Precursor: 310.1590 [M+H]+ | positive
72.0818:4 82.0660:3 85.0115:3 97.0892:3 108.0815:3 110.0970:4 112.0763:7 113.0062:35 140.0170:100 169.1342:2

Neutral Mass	309.1511
Formula	C15H23N3O2S
Smiles	CCN1CCC2OCCN(Cc3cc(C(N)=O)cs3)C2C1
Instrument	Bruker timsTOF Pro 2
Collision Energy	40 eV
Ccs	166.2
